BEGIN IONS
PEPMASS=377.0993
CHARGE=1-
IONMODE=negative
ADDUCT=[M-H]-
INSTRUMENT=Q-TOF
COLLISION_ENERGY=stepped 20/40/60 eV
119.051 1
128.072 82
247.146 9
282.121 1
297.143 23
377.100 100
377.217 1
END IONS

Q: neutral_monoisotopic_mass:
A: 378.1061
Q: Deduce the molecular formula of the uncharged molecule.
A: C15H20F2N2O5S
Q: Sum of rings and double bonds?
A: 6
Q: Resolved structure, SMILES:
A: CC(NS(=O)(=O)N1CCC(C(=O)O)CC1)c1cccc(OC(F)F)c1
